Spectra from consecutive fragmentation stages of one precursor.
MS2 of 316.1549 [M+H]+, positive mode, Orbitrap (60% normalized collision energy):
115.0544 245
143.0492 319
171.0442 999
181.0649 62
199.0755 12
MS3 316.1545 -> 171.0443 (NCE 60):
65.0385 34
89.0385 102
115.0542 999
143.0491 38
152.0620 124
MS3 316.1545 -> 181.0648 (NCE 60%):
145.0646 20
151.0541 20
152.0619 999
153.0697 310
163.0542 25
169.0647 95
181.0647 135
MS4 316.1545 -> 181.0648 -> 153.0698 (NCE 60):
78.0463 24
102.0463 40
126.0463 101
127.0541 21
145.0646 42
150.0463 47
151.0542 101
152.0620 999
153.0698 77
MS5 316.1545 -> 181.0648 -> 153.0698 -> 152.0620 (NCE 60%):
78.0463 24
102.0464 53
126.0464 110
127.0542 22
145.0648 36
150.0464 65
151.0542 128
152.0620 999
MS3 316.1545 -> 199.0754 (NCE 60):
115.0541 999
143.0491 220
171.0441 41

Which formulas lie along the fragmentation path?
C18H22NO4+ -(C7H15NO2)-> C11H7O2+
C18H22NO4+ -(C5H13NO3)-> C13H9O+ -(CO)-> C12H9+ -(H)-> C12H8+
C18H22NO4+ -(C5H11NO2)-> C13H11O2+
1. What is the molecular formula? C18H21NO4
2. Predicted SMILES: CCOc1ccc2ccccc2c1C(=O)N1CC(O)CC(O)C1
